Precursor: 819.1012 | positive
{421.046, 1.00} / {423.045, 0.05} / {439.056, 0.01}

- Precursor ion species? [2M+Na]+
- Composition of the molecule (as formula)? C17H11ClF4N4O
- MS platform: Bruker timsTOF Pro 2
- Which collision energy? 40 eV
- Collision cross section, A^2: 272.2
